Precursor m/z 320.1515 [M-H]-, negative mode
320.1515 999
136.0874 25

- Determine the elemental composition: C18H19N5O
- SMILES: Cc1nc(C2CCN(C(=O)c3ccc4ncccc4c3)CC2)n[nH]1
- Identify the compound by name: 6-[4-(5-METHYL-4H-1,2,4-TRIAZOL-3-YL)PIPERIDINE-1-CARBONYL]QUINOLINE
- Instrument: Orbitrap ID-X
- CE: 20% (normalized)
